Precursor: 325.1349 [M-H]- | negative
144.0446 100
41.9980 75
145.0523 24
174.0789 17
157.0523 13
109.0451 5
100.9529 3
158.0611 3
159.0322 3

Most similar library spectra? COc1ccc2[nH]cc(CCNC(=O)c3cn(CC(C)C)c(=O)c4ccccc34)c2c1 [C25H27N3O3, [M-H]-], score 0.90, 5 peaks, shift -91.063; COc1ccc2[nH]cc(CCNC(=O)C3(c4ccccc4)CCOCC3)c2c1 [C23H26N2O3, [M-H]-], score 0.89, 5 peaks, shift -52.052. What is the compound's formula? C19H19FN2O2. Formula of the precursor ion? C19H18FN2O2-. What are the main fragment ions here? 174.0789 C10H10N2O-, 157.0523 C10H7NO-, 145.0523 C9H7NO-, 144.0446 C9H6NO-, 109.0451 C7H6F-, 41.9980 CNO-. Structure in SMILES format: COc1ccc2[nH]cc(CCNC(=O)Cc3ccc(F)cc3)c2c1. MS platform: Orbitrap ID-X. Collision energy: NCE 60.
